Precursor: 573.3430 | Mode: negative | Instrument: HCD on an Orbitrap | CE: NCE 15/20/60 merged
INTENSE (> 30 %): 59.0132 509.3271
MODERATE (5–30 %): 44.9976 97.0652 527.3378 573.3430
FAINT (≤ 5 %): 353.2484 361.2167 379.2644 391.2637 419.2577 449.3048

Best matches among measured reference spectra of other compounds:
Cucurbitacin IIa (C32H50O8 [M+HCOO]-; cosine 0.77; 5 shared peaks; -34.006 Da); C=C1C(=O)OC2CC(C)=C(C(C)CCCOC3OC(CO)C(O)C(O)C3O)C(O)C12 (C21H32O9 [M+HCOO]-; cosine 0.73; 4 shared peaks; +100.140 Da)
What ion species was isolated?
[M+HCOO]-
Candidate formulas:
C28H52F4S2 (+0.3 ppm), C32H48O6 (-0.6 ppm), C28H49F5OS (+4.5 ppm); 66 CHNOPSFCl formulas within 5 ppm
Which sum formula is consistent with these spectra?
C32H48O6
What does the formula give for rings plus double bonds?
9
Canonical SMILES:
CC(=O)OC(CC(C)C1=C2CC(O)C3C4(C)CCC(=O)C(C)(C)C4CCC3(C)C2(C)CC1=O)C1OC1(C)C
Identified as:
Alisol C monoacetate
